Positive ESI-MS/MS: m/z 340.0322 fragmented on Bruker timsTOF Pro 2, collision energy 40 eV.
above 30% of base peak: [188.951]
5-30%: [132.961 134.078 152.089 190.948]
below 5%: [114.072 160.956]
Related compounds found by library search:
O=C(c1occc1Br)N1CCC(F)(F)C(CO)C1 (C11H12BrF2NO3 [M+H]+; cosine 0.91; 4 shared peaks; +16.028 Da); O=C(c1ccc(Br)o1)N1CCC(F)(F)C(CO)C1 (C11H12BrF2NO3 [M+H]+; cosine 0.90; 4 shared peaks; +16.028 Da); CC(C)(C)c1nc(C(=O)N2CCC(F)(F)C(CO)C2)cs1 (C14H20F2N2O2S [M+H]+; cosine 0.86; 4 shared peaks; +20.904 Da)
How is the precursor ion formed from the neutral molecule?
[M+H]+
Molecule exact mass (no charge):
339.0241
Neutral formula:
C13H13Cl2F2NO3
Interpreted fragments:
152.089 C6H12F2NO+, 134.078 C6H10F2N+, 114.072 C6H9FN+
Calculate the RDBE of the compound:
6
Molecular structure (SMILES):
O=C(c1cc(Cl)cc(Cl)c1O)N1CCC(O)(C(F)F)CC1
